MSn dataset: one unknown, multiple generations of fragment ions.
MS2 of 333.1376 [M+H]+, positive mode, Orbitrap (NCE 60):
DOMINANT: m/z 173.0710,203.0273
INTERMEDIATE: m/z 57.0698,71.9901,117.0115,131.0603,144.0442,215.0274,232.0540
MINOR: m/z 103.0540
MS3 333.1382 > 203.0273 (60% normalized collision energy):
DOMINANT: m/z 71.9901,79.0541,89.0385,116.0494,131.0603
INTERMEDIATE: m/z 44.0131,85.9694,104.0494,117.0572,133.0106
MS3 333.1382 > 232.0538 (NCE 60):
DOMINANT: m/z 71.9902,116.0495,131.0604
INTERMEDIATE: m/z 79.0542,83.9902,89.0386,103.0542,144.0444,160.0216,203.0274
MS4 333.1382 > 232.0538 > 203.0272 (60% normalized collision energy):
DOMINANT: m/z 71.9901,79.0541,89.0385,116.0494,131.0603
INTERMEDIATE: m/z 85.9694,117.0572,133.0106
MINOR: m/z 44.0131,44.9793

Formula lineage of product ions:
C16H21N4O2S+ -(C6H14N2O)-> C10H7N2OS+
C16H21N4O2S+ -(C5H11NO)-> C11H10N3OS+ -(CH3N)-> C10H7N2OS+
{"formula": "C16H20N4O2S", "smiles": "CC(C)(C)NC(=O)CSc1nc(=O)c(-c2ccccc2)c(N)[nH]1"}
